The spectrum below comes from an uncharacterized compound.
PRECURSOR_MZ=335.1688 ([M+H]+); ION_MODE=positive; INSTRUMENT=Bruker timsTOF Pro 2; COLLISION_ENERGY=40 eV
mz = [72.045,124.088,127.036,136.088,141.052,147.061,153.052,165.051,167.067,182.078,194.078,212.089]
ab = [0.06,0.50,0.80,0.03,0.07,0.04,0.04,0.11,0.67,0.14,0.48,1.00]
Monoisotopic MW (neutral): 334.1605. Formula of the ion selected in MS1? C17H21F2N4O+. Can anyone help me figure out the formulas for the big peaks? 212.089 C11H12F2NO+, 194.078 C11H10F2N+, 182.078 C10H10F2N+, 167.067 C10H9F2+, 165.051 C10H7F2+, 141.052 C8H7F2+, 127.036 C7H5F2+, 72.045 C3H6NO+. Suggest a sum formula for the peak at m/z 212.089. C11H12F2NO+. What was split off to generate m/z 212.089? C6H9N3. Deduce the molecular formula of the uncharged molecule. C17H20F2N4O. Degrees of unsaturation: 9. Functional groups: alcohol, tertiary amine, benzene ring, pyrrolidine, aryl fluoride. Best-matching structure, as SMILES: OC1CC(c2cc(F)ccc2F)N(Cc2nnc3n2CCCC3)C1.
